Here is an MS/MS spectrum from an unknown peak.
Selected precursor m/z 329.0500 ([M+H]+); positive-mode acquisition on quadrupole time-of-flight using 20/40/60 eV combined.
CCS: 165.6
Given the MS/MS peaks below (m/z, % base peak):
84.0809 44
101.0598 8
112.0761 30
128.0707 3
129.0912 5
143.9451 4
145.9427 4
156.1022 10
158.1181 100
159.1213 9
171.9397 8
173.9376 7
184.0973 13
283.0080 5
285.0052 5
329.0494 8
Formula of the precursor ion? C13H18BrN2O3+. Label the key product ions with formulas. 184.0973 C9H14NO3+; 158.1181 C8H16NO2+; 156.1022 C8H14NO2+; 112.0761 C6H10NO+; 84.0809 C5H10N+. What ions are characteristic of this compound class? 84.0809 = tetrahydropyridinium (piperidine type). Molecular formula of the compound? C13H17BrN2O3. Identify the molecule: ethyl 1-(4-bromo-1H-pyrrole-2-carbonyl)piperidine-3-carboxylate. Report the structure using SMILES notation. CCOC(=O)C1CCCN(C(=O)c2cc(Br)c[nH]2)C1.
